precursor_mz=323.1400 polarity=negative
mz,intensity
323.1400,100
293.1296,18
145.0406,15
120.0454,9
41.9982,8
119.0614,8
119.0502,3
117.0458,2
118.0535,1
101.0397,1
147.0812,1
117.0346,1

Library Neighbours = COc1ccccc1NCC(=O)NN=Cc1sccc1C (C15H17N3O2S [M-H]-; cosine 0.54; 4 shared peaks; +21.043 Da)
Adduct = [M-H]-
Neutral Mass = 324.1474
Formula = C19H20N2O3
Fragments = 293.1296 C18H17N2O2-, 145.0406 C8H5N2O-, 120.0454 C7H6NO-, 119.0614 C7H7N2-, 41.9982 CNO-
Neutral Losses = CH2O (formaldehyde) to 293.1296
Groups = amide; benzene ring; pyridine
Smiles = O=C(Nc1cnc2c(c1)COCC2)c1cccc(C2CCOC2)c1
Instrument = Orbitrap ID-X, MSn scans merged into one pseudo-MS2
Collision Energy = stepped or merged NCE 20/40/60
